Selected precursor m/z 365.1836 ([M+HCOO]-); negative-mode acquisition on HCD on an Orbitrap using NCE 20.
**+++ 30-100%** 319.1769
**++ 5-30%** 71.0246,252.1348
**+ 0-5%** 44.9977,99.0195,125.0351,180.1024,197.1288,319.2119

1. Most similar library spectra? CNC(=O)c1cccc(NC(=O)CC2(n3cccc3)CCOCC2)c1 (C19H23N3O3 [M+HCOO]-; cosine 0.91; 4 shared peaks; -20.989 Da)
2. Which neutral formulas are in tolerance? C9H24N10OS (-0.4 ppm), C16H24N4O3 (+1.7 ppm), C15H29ClN2O3 (-4.0 ppm), C11H25ClN8O (+4.4 ppm); 9 CHNOPSFCl formulas within 5 ppm
3. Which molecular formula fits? C16H24N4O3
4. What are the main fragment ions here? 319.1769 C16H23N4O3-; 71.0246 C2H3N2O-
5. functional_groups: amide
6. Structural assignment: CC(NC(=O)C1CCCCC1)C(=O)NCc1nc(C2CC2)no1
7. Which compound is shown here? 2-(cyclohexylformamido)-N-[(3-cyclopropyl-1,2,4-oxadiazol-5-yl)methyl]propanamide
